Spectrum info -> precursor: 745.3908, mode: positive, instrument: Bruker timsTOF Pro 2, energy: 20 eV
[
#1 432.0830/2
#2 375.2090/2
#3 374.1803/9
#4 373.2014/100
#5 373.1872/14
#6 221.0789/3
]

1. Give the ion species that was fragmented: [2M+H]+
2. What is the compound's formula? C18H24N6O3
3. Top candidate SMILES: c1nc(OC)ccc1C1OCCC1NC(=O)Nc1cc(C)nnc1N(C)C
